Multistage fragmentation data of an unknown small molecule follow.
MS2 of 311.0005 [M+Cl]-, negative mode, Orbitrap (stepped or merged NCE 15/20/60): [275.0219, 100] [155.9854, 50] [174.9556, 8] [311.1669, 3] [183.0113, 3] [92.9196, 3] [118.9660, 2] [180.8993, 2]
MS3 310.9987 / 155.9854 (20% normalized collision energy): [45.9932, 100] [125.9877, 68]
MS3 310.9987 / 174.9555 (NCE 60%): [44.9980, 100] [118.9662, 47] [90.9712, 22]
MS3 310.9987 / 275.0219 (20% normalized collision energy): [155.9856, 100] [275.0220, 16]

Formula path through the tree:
C13H9Cl2N2O3-, minus C7H6ClNO gives C6H3ClNO2-
C13H9Cl2N2O3-, minus ClH gives C13H8ClN2O3-
Q: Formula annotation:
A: C13H9ClN2O3
Q: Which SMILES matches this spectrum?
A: O=C(Nc1ccccc1)c1cc([N+](=O)[O-])ccc1Cl
